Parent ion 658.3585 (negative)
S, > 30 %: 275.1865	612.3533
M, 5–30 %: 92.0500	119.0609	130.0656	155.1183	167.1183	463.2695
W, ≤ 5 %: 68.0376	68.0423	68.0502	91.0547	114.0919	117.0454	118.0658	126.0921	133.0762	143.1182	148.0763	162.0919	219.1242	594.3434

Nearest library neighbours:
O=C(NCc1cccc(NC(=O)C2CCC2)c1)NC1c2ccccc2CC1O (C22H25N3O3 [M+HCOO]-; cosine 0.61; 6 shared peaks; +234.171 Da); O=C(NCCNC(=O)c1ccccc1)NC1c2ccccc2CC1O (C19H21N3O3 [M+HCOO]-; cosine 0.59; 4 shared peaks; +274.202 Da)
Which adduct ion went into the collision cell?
[M+HCOO]-
Based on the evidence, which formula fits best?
C36H47N5O4
Which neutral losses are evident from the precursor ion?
CH2O2 (formic acid from the adduct) to 612.3533
Connectivity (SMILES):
CC(C)(C)NC(=O)C1CN(Cc2cccnc2)CCN1CC(O)CC(Cc1ccccc1)C(=O)NC1c2ccccc2CC1O
State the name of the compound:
indinavir
Instrument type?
Orbitrap ID-X
Energy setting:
NCE 15/20/60 merged
